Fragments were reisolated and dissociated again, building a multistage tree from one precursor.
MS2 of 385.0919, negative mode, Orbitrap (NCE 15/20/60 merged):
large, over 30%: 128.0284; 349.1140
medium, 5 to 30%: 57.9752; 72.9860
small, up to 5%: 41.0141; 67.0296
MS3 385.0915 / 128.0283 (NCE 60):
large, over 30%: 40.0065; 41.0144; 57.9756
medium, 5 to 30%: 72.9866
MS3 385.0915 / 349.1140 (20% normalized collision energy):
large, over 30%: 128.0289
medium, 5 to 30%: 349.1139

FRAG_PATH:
C16H19ClFN4O2S-, minus ClH gives C16H18FN4O2S-
- Precursor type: [M+Cl]-
- Molecular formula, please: C16H19FN4O2S
- Any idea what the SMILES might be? CCc1nnc(NC(=O)NC2(c3ccc(F)cc3)CCOCC2)s1
